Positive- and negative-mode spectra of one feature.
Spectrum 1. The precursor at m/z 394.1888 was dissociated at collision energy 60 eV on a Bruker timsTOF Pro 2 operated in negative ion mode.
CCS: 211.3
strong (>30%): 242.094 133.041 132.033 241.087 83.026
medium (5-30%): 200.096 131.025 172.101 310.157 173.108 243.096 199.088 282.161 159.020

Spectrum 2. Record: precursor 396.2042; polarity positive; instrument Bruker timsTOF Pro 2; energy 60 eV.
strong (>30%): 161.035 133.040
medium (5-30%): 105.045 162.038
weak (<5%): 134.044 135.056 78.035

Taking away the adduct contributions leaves 395.1961 from 394.1888 as [M-H]-; 395.1969 from 396.2042 as [M+H]+.
{"formula": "C21H25N5O3", "fragments": "from the [M-H]- precursor, 242.094 C13H12N3O2-; 172.101 C11H12N2-; 133.041 C7H5N2O-; 131.025 C7H3N2O-; 83.026 C3H3N2O-", "smiles": "n1c(C2(NC(=O)c3ccc4c(c3)[nH]c(=O)n4C3CCCC3)CCCC2)noc1C"}
